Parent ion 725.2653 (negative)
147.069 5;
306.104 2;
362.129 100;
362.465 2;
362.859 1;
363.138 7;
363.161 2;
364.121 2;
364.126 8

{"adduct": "[2M-H]-", "formula": "C16H21N5O3S", "name": "N-(4-{[3-(1H-1,2,4-triazol-1-yl)piperidin-1-yl]sulfonyl}phenyl)propanamide", "smiles": "CCC(=O)Nc1ccc(S(=O)(=O)N2CCCC(n3cncn3)C2)cc1", "instrument": "Bruker timsTOF Pro 2", "collision_energy": "60 eV", "ccs": "257.7"}
